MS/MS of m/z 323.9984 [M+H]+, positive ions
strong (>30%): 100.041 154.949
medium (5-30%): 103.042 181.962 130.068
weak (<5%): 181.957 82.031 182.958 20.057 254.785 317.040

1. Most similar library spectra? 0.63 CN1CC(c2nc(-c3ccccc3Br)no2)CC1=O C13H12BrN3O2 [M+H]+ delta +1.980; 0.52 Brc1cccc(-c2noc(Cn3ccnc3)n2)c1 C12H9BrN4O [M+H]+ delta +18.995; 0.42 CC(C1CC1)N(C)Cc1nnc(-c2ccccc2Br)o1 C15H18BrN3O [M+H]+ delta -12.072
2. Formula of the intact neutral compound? C12H10BrN3O3
3. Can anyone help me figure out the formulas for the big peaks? 154.949 C6H4Br+; 100.041 C4H6NO2+; 82.031 C4H4NO+
4. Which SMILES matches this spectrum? O=C1OCCN1Cc1nc(-c2cccc(Br)c2)no1
5. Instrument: Bruker timsTOF Pro 2
6. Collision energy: 60 eV
7. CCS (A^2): 163.6
